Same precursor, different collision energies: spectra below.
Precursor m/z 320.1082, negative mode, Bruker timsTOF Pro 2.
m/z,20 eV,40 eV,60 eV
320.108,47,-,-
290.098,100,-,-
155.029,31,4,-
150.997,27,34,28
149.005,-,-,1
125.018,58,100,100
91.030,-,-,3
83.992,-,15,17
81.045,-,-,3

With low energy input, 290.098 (C14H16N3O2S-) is the prominent product ion; with high energy input, 125.018 (C5H5N2S-) is.
Question: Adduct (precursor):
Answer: [M-H]-
Question: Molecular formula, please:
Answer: C15H19N3O3S
Question: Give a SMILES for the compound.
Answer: c12nc(NC(=O)NCC3CC4OC3C3CC43)sc1COCC2
